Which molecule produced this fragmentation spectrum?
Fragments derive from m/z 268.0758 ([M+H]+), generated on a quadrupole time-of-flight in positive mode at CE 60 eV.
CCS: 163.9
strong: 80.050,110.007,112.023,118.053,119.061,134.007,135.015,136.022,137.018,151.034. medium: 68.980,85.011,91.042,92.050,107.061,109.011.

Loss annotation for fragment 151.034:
C4H7NO3
Proposed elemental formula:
C11H13N3O3S
Hydrogen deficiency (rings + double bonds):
7
Top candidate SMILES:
Cc1nn(C)c2sc(C(=O)NC(C)C(=O)O)cc12
